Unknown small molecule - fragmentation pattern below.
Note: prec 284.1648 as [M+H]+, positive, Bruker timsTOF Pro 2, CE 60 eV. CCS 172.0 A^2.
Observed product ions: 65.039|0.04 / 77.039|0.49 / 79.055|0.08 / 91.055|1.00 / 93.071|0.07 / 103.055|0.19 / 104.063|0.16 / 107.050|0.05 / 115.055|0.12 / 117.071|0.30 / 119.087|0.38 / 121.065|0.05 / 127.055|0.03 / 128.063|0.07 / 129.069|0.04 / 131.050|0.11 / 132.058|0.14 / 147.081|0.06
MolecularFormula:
C18H21NO2
Detected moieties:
phenol, methoxy, secondary amine, benzene ring
Best-matching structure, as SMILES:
COc1ccc(CNC2CCCc3ccccc32)cc1O
